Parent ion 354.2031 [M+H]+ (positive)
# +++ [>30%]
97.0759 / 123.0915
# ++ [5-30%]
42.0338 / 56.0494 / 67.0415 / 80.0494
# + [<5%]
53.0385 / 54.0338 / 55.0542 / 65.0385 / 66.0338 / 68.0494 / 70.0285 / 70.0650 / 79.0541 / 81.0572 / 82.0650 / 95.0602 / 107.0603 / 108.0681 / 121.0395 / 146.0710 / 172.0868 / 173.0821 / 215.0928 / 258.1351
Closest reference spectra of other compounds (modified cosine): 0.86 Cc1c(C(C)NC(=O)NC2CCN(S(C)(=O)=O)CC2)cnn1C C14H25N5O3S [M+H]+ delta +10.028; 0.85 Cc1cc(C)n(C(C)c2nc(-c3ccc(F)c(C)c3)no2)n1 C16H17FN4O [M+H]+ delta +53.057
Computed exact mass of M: 353.1964
Possible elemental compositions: C17H33ClFNOS (+0.8 ppm), C18H23N7O (-1.7 ppm), C17H27N3O5 (+2.1 ppm); 18 CHNOPSFCl formulas within 5 ppm
Molecular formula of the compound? C18H23N7O
SMILES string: C1CN(c2ccc(C#N)cn2)CCN1C(=O)NC(C)c1cnn(C)c1C
Which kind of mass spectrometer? Orbitrap ID-X, MSn scans merged into one pseudo-MS2
Energy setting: stepped or merged NCE 15/20/40/60
